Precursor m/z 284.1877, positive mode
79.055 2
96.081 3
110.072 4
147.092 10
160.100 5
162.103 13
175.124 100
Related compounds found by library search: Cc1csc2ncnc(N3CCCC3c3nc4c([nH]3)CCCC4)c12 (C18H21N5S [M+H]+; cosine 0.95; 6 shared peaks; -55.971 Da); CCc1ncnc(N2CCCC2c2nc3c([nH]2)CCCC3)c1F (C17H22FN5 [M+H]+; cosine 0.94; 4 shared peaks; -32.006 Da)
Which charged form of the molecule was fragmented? [M+H]+
Exact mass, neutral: 283.1797
Molecular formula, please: C16H21N5
2D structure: Cc1cc(N2CCCC2c2nc3c([nH]2)CCCC3)ncn1
Which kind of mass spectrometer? Bruker timsTOF Pro 2
Energy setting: 40 eV
Collision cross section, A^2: 170.3
